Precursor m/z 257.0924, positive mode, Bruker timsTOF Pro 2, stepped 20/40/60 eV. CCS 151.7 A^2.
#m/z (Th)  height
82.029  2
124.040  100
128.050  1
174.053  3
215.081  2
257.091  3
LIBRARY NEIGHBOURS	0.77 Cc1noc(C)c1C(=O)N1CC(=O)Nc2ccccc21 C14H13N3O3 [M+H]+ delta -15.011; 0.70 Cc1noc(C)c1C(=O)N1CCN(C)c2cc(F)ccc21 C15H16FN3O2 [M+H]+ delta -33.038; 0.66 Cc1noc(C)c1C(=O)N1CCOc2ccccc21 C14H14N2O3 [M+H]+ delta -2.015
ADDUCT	[M+H-CH3OH]+
FORMULA	C15H16N2O4
PRECURSOR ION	C14H13N2O3+
FRAGMENTS	124.040 C6H6NO2+
SMILES	COC(=O)c1ccccc1CNC(=O)c1nc(C)oc1C
